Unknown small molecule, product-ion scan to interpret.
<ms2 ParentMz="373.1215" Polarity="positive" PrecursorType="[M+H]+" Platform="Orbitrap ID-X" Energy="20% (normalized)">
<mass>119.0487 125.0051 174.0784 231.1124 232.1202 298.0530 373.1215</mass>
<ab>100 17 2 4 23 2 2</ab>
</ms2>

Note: [M+H]+ assumed; M = 373.1215 - 1.0073 = 372.1142 Da.
Mass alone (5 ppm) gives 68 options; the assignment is C19H20N2O4S, error -0.4 ppm, RDBE 11.
Taking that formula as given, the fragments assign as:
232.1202 C13H16N2O2+, loss of C6H5O2S
231.1124 C13H15N2O2+, loss of C6H6O2S
125.0051 C6H5OS+, loss of C13H16N2O3
Fragment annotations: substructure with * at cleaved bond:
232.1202 *c1nc(-c2ccccc2C)oc1NCCOC
231.1124 *c1nc(-c2ccccc2C)oc1NCCOC
Verdict: COCCNc1oc(-c2ccccc2C)nc1S(=O)(=O)c1ccccc1 (formula C19H20N2O4S).
